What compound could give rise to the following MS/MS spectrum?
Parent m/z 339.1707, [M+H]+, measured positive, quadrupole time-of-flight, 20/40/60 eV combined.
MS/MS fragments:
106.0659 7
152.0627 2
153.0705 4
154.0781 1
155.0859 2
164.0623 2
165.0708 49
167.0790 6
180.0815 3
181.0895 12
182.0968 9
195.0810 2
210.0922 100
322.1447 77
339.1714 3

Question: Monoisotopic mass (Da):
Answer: 338.1630
Question: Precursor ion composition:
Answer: C20H23N2O3+
Question: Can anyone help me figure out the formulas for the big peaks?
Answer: 322.1447 C20H20NO3+; 210.0922 C14H12NO+; 165.0708 C13H9+
Question: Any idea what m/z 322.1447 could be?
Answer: C20H20NO3+
Question: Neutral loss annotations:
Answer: H3N (ammonia) to 322.1447
Question: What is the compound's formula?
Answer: C20H22N2O3
Question: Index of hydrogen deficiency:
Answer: 11
Question: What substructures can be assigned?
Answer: carboxylic acid; amide; primary amine; benzene ring
Question: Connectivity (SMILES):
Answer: NCc1ccc(-c2cccc(C(=O)NC3CCC(C(=O)O)C3)c2)cc1
